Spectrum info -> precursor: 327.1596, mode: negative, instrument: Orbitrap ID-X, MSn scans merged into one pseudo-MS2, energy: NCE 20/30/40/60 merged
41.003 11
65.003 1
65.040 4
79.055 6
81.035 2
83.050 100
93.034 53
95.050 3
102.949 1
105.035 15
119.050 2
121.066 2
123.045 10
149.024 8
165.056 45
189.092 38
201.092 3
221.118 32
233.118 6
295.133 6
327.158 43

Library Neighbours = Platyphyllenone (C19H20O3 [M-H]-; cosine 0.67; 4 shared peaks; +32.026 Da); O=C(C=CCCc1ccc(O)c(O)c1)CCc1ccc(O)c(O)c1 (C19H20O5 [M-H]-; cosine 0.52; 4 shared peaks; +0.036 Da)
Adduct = [M-H]-
Candidate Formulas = C10H22F2N6O4 (-0.6 ppm), C18H26F2OS (-1.1 ppm), C20H24O4 (-1.8 ppm), C12H26ClFN4O3 (-2.7 ppm), C13H29FN2O2S2 (+4.4 ppm); 21 CHNOPSFCl formulas within 5 ppm
Formula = C20H24O4
Fragments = 221.118 C13H17O3-; 189.092 C12H13O2-; 105.035 C7H5O-; 93.034 C6H5O-; 83.050 C5H7O-
Class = Linear diarylheptanoids
Groups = ketone, phenol, methoxy, benzene ring
Smiles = COC(CCc1ccc(O)cc1)CC(=O)CCc1ccc(O)cc1
